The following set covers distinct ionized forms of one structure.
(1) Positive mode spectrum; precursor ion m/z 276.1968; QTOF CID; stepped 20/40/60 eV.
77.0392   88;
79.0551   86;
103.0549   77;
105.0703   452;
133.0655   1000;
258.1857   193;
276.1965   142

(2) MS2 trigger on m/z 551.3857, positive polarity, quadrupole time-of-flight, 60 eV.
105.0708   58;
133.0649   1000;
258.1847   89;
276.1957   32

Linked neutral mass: 275.1895 from 276.1968 as [M+H]+, 275.1892 from 551.3857 as [2M+H]+
Question: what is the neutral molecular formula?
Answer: C17H25NO2
Question: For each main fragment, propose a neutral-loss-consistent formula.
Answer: from the [2M+H]+ precursor, 276.1957 C17H26NO2+, 258.1847 C17H24NO+, 133.0649 C9H9O+, 105.0708 C8H9+
Question: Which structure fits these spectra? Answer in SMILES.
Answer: CCCC1(O)CCN(C(=O)c2c(C)cccc2C)CC1
